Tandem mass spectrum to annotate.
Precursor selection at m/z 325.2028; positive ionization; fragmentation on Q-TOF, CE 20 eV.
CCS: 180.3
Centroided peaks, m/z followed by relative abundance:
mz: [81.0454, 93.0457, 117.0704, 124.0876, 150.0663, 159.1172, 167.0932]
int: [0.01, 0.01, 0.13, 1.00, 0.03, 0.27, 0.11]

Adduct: [M+H]+
Neutral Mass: 324.1950
Precursor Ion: C19H25N4O+
Fragments: 167.0932 C7H11N4O+; 159.1172 C12H15+; 124.0876 C6H10N3+; 117.0704 C9H9+
Formula: C19H24N4O
Rdbe: 10
Groups: urea, benzene ring
Name: 1-methyl-3-{6-methyl-6,7,8,9-tetrahydro-5H-benzo[7]annulen-5-yl}-1-[(pyrazin-2-yl)methyl]urea
Smiles: CC1CCCc2ccccc2C1NC(=O)N(C)Cc1cnccn1
